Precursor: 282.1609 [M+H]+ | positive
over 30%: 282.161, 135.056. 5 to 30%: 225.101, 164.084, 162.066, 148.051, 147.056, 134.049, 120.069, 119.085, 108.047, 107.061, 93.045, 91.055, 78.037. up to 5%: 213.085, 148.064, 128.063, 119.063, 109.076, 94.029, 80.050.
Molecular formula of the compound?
C17H19N3O
Report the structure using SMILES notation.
Cc1noc2ncc(CNC(C)(C)c3ccccc3)cc12
Instrument:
Bruker timsTOF Pro 2
Energy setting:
20/40/60 eV combined
CCS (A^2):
210.7
